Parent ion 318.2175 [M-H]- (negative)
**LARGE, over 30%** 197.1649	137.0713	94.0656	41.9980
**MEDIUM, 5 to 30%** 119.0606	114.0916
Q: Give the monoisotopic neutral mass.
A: 319.2260
Q: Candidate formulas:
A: C13H30ClN7 (-1.1 ppm), C18H29N3O2 (-3.8 ppm), C16H28F3N3 (+3.9 ppm), C14H25N9 (+4.7 ppm); 5 CHNOPSFCl formulas within 5 ppm
Q: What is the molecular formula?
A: C18H29N3O2
Q: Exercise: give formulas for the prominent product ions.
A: 197.1649 C11H21N2O-; 137.0713 C7H9N2O-; 119.0606 C7H7N2-; 94.0656 C6H8N-; 41.9980 CNO-
Q: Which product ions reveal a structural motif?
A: 41.9980 = cyanate
Q: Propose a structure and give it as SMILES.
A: CCCCNC(=O)CC1CCN(C(=O)c2[nH]c(C)cc2C)CC1
Q: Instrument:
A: Orbitrap ID-X
Q: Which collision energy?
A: 60% (normalized)
